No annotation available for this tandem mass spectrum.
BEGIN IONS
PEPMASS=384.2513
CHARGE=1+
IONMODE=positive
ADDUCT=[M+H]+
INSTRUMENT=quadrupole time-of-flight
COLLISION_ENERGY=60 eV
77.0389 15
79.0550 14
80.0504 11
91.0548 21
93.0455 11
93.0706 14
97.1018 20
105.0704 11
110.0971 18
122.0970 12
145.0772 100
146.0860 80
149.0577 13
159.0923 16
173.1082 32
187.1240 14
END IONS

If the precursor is [M+H]+, then M = 384.2513 - 1.0073 = 383.2440 Da.
Formula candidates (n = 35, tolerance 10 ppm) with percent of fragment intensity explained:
C17H30FN7O2 -1.2 ppm, 100%
C20H29N7O +1.7 ppm, 100%
C17H33N7OS -7.1 ppm, 100%
Equal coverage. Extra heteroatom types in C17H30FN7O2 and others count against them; C20H29N7O stands (+1.7 ppm, RDBE 10).
Top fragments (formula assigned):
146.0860 C9H10N2+, loss of C11H20N5O
145.0772 C9H9N2+, loss of C11H21N5O
110.0971 C7H12N+, loss of C13H18N6O
97.1018 C7H13+, loss of C13H17N7O
93.0706 C7H9+, loss of C13H21N7O
91.0548 C7H7+, loss of C13H23N7O
77.0389 C6H5+, loss of C14H25N7O
Taken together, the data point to CC(C)(C(=O)NCC12CCCC1CN(c1ccc3nnnn3n1)C2)C1CCC1 (C20H29N7O).
